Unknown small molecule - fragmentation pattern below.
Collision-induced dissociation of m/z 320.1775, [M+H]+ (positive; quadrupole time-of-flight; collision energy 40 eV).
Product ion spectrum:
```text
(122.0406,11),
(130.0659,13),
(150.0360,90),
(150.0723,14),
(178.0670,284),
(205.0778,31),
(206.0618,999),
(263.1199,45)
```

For [M+H]+ the neutral molecule weighs 320.1775 - 1.0073 = 319.1702.
Of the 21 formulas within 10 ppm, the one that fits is C17H22FN3O2 (+1.9 ppm, RDBE 8).
Fragment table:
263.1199 C14H16FN2O2+, loss of C3H7N
206.0618 C11H9FNO2+, loss of C6H14N2
205.0778 C11H10FN2O+, loss of C6H13NO
178.0670 C10H9FNO+, loss of C7H14N2O
150.0360 C8H5FNO+, loss of C9H18N2O
Substructures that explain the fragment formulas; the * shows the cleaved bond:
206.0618 *C(=O)c1cc(N2CCCC2=O)ccc1F
178.0670 *c1cc(N2CCCC2=O)ccc1F
Identity: 1-[3-(3,5-dimethylpiperazine-1-carbonyl)-4-fluorophenyl]pyrrolidin-2-one, C17H22FN3O2, structure CC1CN(C(=O)c2cc(N3CCCC3=O)ccc2F)CC(C)N1.
Mirror-image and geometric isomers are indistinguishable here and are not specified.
